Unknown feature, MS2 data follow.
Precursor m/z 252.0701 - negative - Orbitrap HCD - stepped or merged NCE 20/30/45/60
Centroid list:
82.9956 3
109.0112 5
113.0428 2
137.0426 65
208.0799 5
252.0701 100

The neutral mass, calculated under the [M-H]- assumption, is 252.0701 + 1.0073 = 253.0774 Da.
We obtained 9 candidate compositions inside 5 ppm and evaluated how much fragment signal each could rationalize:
C12H15NO3S +0.4 ppm, 100%
C10H17F2NS2 +1.3 ppm, 93%
C7H16ClN5OS +3.8 ppm, 12%
C9H16FNO4S -4.1 ppm, 100%
C6H16N5O2PS +4.5 ppm, 93%
Candidate C12H15NO3S preferred (+0.4 ppm, RDBE 6); candidates such as C9H16FNO4S achieve the same coverage only with more heteroatom kinds.
Fragment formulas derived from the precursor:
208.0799 C11H14NOS-, loss of carbon dioxide (CO2)
137.0426 C8H9S-, loss of C4H5NO3
109.0112 C6H5S-, loss of C6H9NO3
Matched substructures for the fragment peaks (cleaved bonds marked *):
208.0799 *C(C)NC(=O)c1csc2c1CCCC2
137.0426 *c1csc2c1CCCC2
What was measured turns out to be CC(NC(=O)c1csc2c1CCCC2)C(=O)O, i.e. C12H15NO3S.
Because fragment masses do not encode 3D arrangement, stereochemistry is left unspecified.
